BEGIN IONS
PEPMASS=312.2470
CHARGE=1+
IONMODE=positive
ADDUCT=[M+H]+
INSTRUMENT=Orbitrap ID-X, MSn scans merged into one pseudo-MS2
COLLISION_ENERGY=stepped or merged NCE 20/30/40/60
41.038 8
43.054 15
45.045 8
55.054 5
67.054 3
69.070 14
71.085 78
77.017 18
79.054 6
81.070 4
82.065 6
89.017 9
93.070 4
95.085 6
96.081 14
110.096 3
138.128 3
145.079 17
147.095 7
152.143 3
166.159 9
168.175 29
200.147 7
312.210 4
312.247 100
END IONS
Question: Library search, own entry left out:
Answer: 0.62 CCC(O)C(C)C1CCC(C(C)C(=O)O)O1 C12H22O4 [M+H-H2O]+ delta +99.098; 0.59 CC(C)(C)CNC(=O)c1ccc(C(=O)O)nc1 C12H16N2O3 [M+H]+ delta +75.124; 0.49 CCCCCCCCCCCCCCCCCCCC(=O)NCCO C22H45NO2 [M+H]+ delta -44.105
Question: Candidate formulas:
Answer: C17H33N3S (+0.7 ppm), C9H29N9O3 (+1.2 ppm), C14H31F2N3O2 (+4.1 ppm)
Question: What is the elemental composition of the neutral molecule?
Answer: C17H33N3S
Question: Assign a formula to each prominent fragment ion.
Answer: 168.175 C11H22N+, 145.079 C6H13N2S+, 71.085 C5H11+
Question: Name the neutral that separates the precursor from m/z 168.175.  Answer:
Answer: C6H12N2S
Question: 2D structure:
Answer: CCC(C)(C)C1CCC2(CC1)N=C(S)N(CCC(C)C)N2
